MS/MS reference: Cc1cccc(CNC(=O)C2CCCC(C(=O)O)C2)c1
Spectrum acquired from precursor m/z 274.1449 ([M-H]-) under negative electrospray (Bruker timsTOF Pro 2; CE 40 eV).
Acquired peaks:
m/z | интенсивность
:--- | :---
91.055 | 4
109.066 | 5
116.050 | 3
118.066 | 13
146.061 | 9
152.072 | 2
162.092 | 23
210.130 | 3
228.140 | 16
230.155 | 100
274.146 | 2
Collision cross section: 166.9
